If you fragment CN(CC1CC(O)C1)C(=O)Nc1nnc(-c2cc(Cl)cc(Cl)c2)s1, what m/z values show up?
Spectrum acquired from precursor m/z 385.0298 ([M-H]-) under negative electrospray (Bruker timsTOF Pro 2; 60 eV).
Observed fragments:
dominant [30-100%]	138.0673	182.0936
intermediate [5-30%]	96.0458 [C5H6NO-]	112.0763 [C6H10NO-]	114.0921 [C6H12NO-]
minor [0-5%]	98.0355	110.0607 [C6H8NO-]	136.0884
CCS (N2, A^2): 193.2
